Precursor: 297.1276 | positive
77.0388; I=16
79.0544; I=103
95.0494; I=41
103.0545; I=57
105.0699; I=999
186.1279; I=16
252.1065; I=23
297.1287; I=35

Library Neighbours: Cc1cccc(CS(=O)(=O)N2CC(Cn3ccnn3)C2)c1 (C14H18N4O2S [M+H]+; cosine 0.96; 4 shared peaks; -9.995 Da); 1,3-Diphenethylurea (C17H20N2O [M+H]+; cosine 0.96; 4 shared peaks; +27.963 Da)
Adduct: [M+H]+
Neutral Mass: 296.1195
Formula: C14H20N2O3S
Groups: amide; sulfone; secondary amine; benzene ring
Smiles: Cc1cccc(CNC2(C(N)=O)CCS(=O)(=O)CC2)c1
Instrument: Orbitrap ID-X
Collision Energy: stepped or merged NCE 20/30/60
